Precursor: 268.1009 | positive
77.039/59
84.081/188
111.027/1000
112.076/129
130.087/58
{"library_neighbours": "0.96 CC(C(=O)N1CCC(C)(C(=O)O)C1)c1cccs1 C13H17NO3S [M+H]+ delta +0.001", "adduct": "[M+H]+", "formula": "C13H17NO3S", "rdbe": "6", "smiles": "CC(C(=O)N1CCCC(C(=O)O)C1)c1cccs1", "instrument": "Bruker timsTOF Pro 2", "collision_energy": "40 eV", "ccs": "154.8"}
